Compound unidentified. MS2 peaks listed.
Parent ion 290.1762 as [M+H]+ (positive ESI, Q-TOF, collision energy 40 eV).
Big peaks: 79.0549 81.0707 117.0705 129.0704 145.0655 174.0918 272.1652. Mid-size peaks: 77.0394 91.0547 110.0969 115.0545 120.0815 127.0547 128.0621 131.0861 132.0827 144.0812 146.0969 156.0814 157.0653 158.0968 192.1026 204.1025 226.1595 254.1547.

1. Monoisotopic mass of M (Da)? 289.1678
2. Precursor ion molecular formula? C17H24NO3+
3. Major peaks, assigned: 272.1652 C17H22NO2+, 145.0655 C10H9O+, 129.0704 C10H9+
4. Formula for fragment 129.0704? C10H9+
5. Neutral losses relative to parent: H2O (water) to 272.1652
6. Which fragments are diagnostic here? 91.0547 = benzyl/tropylium
7. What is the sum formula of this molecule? C17H23NO3
8. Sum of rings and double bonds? 7
9. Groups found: carboxylic acid, alcohol, tertiary amine, benzene ring, pyrrolidine
10. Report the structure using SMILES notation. O=C(O)C1CN(C2CCCCC2O)CC1c1ccccc1
